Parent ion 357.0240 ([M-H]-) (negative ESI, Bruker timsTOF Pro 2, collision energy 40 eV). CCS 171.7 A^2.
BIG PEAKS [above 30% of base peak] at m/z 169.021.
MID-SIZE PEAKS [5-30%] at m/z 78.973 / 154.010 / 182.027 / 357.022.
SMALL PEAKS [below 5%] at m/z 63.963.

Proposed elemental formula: C15H16Cl2N2O2S
Structure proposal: c1cc(CCNCc2c(Cl)cccc2Cl)ccc1S(N)(=O)=O
